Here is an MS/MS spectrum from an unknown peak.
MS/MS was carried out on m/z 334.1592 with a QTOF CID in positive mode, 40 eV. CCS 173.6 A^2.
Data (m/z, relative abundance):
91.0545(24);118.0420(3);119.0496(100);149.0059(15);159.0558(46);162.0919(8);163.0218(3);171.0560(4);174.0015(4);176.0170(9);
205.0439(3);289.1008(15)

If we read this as [M+H]+, the neutral should be 334.1592 - 1.0073 = 333.1519 Da.
Note: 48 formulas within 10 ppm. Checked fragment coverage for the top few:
C17H23N3O2S +2.5 ppm, 100%
C14H22ClF2N5 -3.8 ppm, 79%
C12H24ClN7S +5.0 ppm, 94%
Of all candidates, C17H23N3O2S explains the product ions best (+2.5 ppm, RDBE 8).
Fragment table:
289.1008 C15H17N2O2S+, loss of dimethylamine or ethylamine (C2H7N)
176.0170 C9H6NOS+, loss of C8H18N2O
149.0059 C8H5OS+, loss of C9H19N3O
119.0496 C8H7O+, loss of C9H17N3OS
91.0545 C7H7+, loss of C10H17N3O2S; benzyl/tropylium
The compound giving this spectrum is 3-({[(3-tert-butyl-1,2,4-oxadiazol-5-yl)methyl]sulfanyl}methyl)-N,N-dimethylbenzamide, C17H23N3O2S, SMILES CN(C)C(=O)c1cccc(CSCc2nc(C(C)(C)C)no2)c1.
